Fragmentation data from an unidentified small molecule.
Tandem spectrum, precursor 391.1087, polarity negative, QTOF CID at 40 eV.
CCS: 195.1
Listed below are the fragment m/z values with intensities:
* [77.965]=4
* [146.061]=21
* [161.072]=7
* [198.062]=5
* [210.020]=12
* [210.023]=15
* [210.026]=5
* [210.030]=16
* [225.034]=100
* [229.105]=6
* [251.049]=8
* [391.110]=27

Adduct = [M-H]-
Formula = C17H20N4O5S
Smiles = Cc1noc(C2CCC(CNS(=O)(=O)c3ccc4c(c3)C(=O)NCC4)O2)n1
